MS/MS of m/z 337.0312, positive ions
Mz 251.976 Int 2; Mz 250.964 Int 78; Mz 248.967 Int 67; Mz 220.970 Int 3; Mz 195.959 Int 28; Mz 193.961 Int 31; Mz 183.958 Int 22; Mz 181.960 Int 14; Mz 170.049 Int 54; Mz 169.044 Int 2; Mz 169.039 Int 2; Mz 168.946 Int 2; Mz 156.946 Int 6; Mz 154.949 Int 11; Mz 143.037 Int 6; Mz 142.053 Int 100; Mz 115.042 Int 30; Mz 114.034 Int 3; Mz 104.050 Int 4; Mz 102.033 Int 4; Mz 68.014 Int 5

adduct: [M+H]+
neutral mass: 336.0222
formula: C13H13BrN4O2
smiles: CN(CC(N)=O)C(=O)c1cn(-c2ccc(Br)cc2)cn1
instrument: Bruker timsTOF Pro 2
collision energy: 60 eV
ccs: 171.5
